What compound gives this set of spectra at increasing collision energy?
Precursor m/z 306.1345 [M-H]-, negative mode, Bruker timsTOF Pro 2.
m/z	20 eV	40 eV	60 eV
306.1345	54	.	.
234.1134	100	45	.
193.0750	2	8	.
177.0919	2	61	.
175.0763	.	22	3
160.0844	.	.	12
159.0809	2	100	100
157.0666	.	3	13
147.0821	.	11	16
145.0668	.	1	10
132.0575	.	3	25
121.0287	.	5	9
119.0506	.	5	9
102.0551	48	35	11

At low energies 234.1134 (C13H16NO3-) dominates the spectrum; 159.0809 (C11H11O-) does so at high energies.
Q: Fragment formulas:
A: 234.1134 C13H16NO3-; 177.0919 C11H13O2-; 175.0763 C11H11O2-; 159.0809 C11H11O-; 157.0666 C11H9O-; 147.0821 C10H11O-; 145.0668 C10H9O-; 132.0575 C9H8O-
Q: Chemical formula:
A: C16H21NO5
Q: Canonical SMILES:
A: CN(CCC(=O)O)C(=O)CCc1ccc2c(c1)OCCCO2
